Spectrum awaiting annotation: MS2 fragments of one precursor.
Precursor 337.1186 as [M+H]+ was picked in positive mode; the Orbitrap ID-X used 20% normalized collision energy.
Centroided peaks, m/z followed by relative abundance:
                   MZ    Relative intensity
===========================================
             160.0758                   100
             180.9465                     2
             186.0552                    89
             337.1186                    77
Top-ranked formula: C19H16N2O4
Canonical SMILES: Cn1cc(C(=O)Nc2ccc3c(c2)OCCO3)c2ccccc2c1=O
Which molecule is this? CeMMEC1
